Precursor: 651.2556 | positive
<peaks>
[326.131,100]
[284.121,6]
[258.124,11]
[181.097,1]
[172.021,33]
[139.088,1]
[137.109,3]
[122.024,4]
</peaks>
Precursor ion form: [2M+H]+
Which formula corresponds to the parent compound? C15H17F2N3O3
Output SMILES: CC(=O)N1CC2CN(C(=O)c3ccc(OC(F)F)nc3)CC2C1
Exam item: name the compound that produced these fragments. 1-[(3aR,6aS)-5-[6-(difluoromethoxy)pyridine-3-carbonyl]-octahydropyrrolo[3,4-c]pyrrol-2-yl]ethan-1-one
MS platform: Bruker timsTOF Pro 2
Collision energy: stepped 20/40/60 eV
CCS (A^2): 231.4
